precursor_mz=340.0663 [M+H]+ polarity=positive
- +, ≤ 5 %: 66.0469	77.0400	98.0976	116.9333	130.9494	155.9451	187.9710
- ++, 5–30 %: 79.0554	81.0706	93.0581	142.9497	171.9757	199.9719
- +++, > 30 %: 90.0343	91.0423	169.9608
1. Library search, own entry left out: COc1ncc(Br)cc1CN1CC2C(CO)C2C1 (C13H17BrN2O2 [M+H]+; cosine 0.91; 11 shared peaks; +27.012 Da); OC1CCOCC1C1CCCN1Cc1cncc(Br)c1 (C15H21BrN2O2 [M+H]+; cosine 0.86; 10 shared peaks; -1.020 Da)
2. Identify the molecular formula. C14H18BrN3O2
3. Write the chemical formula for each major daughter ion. 199.9719 C7H7BrNO+; 171.9757 C6H7BrN+; 169.9608 C6H5BrN+; 93.0581 C6H7N+; 91.0423 C6H5N+; 90.0343 C6H4N+; 81.0706 C6H9+; 79.0554 C6H7+
4. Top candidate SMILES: Brc1cnc(OC)c(CNC(=O)NCC2=CCCC2)c1
5. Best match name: 1-[(5-bromo-2-methoxypyridin-3-yl)methyl]-3-[(cyclopent-1-en-1-yl)methyl]urea
6. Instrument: Bruker timsTOF Pro 2
7. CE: 60 eV
8. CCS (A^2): 168.8
